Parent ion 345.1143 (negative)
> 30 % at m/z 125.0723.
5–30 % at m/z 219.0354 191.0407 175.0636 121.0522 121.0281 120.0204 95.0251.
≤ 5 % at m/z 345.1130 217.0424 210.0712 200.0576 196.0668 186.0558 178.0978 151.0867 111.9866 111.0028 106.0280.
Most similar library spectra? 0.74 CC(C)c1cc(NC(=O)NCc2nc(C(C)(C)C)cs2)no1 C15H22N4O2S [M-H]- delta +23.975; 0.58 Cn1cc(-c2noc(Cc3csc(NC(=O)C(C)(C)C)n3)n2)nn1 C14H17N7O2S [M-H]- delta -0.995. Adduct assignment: [M-H]-. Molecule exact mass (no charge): 346.1212. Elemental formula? C15H18N6O2S. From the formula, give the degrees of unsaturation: 10. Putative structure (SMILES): c1cnn(C)c1-c1noc(Cc2csc(NC(=O)C(C)(C)C)n2)n1. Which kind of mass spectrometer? Bruker timsTOF Pro 2. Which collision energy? 40 eV. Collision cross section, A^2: 191.3.
